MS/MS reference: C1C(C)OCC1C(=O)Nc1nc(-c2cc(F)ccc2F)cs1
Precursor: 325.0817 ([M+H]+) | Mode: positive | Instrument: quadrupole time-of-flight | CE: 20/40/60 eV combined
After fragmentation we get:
+++ (above 30% of base peak)	213.0298	325.0824
++ (5-30%)	127.0357	171.0079	215.0262	225.0296	239.0088
+ (below 5%)	67.0547	83.0492	113.0601	142.0465	186.0185	307.0713
